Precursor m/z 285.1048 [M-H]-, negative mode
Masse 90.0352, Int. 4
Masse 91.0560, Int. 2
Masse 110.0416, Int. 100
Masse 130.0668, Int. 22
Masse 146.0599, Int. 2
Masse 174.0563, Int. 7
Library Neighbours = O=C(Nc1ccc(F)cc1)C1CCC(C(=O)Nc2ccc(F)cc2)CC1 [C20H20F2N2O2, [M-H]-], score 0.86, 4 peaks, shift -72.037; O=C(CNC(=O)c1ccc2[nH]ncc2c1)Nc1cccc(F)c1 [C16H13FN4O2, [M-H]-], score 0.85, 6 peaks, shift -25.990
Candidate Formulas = C16H15FN2O2 (+1.1 ppm), C9H15FN8S (-1.3 ppm), C14H20FO3P (-4.7 ppm), C9H20F2N4S2 (+8.1 ppm), C11H21F2O4P (-8.7 ppm); 32 CHNOPSFCl formulas within 10 ppm
Formula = C16H15FN2O2
Smiles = Cc1ccc(C(=O)NCC(=O)Nc2ccc(F)cc2)cc1
Instrument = Bruker timsTOF Pro 2
Collision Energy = 40 eV
Ccs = 171.5
